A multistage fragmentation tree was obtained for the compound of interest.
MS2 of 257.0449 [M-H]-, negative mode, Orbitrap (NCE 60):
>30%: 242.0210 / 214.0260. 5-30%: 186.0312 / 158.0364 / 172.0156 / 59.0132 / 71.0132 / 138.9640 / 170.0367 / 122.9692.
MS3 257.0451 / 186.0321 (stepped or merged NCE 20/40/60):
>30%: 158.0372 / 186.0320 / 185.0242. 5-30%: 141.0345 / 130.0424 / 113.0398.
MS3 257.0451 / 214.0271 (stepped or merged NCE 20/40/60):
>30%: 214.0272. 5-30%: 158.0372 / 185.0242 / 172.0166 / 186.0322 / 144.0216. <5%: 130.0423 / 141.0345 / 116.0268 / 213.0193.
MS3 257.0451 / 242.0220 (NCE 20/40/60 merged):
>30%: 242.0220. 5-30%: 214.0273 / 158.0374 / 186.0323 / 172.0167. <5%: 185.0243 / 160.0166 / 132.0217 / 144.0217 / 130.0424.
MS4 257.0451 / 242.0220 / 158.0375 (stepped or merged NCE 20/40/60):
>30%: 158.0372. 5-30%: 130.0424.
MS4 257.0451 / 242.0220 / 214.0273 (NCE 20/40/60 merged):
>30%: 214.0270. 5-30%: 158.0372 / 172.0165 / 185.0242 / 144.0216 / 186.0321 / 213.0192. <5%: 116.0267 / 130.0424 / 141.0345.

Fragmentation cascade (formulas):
C14H9O5-, minus C2H3O gives C12H6O4-
C14H9O5-, minus CH3 gives C13H6O5-, minus CO gives C12H6O4-
{"formula": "C14H10O5", "class": "Organoheterocyclic compounds / Benzopyrans", "smiles": "COc1cc(O)c2c(=O)c3cc(O)ccc3oc2c1", "name": "Gentisin", "reported_from": "Gentiana lutea, Calophyllum teysmannii and 5 more"}
